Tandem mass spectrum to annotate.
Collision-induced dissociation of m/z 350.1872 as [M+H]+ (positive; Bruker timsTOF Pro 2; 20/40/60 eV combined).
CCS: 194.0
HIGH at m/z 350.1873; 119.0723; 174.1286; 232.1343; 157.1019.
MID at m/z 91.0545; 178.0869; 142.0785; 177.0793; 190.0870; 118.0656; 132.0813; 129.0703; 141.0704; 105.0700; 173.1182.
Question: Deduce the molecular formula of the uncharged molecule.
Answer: C21H23N3O2
Question: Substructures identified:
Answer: amide, benzene ring, imidazole
Question: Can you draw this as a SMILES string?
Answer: O=C(COCC1CC1)NCc1ccc(Cn2cnc3ccccc32)cc1
